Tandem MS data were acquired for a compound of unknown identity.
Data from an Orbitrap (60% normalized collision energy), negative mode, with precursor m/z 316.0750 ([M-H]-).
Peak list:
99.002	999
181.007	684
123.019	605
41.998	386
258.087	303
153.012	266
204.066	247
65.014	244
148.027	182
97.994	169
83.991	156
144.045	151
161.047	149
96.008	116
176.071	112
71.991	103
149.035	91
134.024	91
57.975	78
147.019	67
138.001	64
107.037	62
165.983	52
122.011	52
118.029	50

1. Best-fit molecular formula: C15H15N3O3S
2. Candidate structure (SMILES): COc1ccccc1N1CC(C(=O)Nc2nccs2)CC1=O
